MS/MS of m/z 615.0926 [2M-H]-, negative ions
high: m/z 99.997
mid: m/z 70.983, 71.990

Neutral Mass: 308.0499
Formula: C13H13ClN4OS
Fragments: 99.997 C2H2N3S-
Smiles: c1(NC(=O)NC2(c3ccc(Cl)cc3)CCC2)cnns1
Instrument: Bruker timsTOF Pro 2
Collision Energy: 60 eV
Ccs: 233.8
